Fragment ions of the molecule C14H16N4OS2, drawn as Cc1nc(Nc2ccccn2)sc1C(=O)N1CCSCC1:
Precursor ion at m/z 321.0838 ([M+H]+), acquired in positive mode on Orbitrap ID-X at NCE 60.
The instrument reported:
{44.979, 0.132; 87.026, 0.051; 105.045, 0.100; 116.016, 0.075; 130.032, 0.052; 137.017, 0.504; 190.043, 1.000; 218.038, 0.423}
